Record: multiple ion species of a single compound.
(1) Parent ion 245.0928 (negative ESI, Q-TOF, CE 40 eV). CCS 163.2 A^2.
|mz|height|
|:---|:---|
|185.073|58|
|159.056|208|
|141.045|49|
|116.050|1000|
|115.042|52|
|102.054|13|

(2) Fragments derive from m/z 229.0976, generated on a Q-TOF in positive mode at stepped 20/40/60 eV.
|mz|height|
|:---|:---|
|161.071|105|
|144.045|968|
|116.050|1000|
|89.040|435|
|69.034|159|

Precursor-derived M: 246.1001 from 245.0928 as [M-H]-; 246.1009 from 229.0976 as [M+H-H2O]+.
Question: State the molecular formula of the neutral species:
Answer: C13H14N2O3
Question: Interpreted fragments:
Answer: from the [M+H-H2O]+ precursor, 161.071 C9H9N2O+, 144.045 C9H6NO+, 116.050 C8H6N+, 89.040 C7H5+, 69.034 C4H5O+
Question: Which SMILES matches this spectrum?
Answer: c1(CC#N)ccc(C(=O)NC(C)CC(=O)O)cc1
Question: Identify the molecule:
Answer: 3-{[4-(cyanomethyl)phenyl]formamido}butanoic acid
